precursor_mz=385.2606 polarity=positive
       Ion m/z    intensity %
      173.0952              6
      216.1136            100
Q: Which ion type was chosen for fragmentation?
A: [M+H]+
Q: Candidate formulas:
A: C17H35F3N4S (-0.3 ppm), C22H32N4O2 (+2.1 ppm), C17H33ClN8 (+4.3 ppm), C17H32F4N4O (+5.5 ppm), C12H36N10S2 (-8.5 ppm); 38 CHNOPSFCl formulas within 10 ppm
Q: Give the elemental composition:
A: C22H32N4O2
Q: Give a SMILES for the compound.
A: CCOC1CC(N(C)C(=O)c2cnc3c(c2)c(C(C)(C)C)nn3C)C12CCC2
Q: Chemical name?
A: 3-tert-butyl-N-{3-ethoxyspiro[3.3]heptan-1-yl}-N,1-dimethyl-1H-pyrazolo[3,4-b]pyridine-5-carboxamide
Q: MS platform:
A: Bruker timsTOF Pro 2
Q: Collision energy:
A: 40 eV
Q: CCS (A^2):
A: 204.0
